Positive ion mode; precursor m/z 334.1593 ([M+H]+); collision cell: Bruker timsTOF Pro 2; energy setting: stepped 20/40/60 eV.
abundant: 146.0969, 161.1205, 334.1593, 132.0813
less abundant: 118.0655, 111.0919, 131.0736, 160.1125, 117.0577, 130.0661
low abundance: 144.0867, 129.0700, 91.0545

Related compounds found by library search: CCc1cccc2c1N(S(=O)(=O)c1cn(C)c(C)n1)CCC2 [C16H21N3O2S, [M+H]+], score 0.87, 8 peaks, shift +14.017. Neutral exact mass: 333.1511. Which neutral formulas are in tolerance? C25H19N (+0.8 ppm), C17H23N3O2S (+2.8 ppm), C19H24ClNO2 (+7.4 ppm), C8H22F2N7O3P (+9.1 ppm); 47 CHNOPSFCl formulas within 10 ppm. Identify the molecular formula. C17H23N3O2S. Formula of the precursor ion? C17H24N3O2S+. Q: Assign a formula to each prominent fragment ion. 161.1205 C11H15N+; 146.0969 C10H12N+; 132.0813 C9H10N+. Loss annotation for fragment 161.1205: C6H9N2O2S. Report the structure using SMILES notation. CCn1cc(S(=O)(=O)N2CCCC(C)c3ccccc32)nc1C.
